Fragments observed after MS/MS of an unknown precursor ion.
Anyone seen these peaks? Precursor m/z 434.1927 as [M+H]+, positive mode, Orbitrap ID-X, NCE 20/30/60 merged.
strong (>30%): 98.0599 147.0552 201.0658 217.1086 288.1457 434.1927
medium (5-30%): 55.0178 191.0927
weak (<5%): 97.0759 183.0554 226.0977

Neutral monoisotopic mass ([M+H]+): 434.1927 - 1.0073 = 433.1854 Da
Within 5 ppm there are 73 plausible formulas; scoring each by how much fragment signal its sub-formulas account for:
C22H31N3O2S2 -0.8 ppm, 100%
C17H23F4N7O2 +1.1 ppm, 98%
C22H23N7O3 -1.9 ppm, 100%
Tie-break: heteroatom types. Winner C22H23N7O3 (-1.9 ppm, RDBE 15); runner-up C22H31N3O2S2 needs more element kinds.
Major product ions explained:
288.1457 C14H18N5O2+, loss of C8H6N2O
226.0977 C13H12N3O+, loss of C9H12N4O2
217.1086 C11H13N4O+, loss of C11H11N3O2
201.0658 C11H9N2O2+, loss of C11H15N5O
191.0927 C9H11N4O+, loss of C13H13N3O2
147.0552 C8H7N2O+, loss of C14H17N5O2
98.0599 C5H8NO+, loss of C17H16N6O2
97.0759 C5H9N2+, loss of C17H15N5O3
55.0178 C3H3O+, loss of C19H21N7O2
Fragments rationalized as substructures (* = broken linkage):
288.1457 *CCC(=O)NCCn1nc(-n2nc(C)cc2C)ccc1=O
217.1086 *CCn1nc(-n2nc(C)cc2C)ccc1=O
201.0658 *C(=O)CCn1cnc2ccccc2c1=O
191.0927 *n1nc(-n2nc(C)cc2C)ccc1=O
Conclusion: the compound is Cc1cc(C)n(-c2ccc(=O)n(CCNC(=O)CCn3cnc4ccccc4c3=O)n2)n1, formula C22H23N7O3.
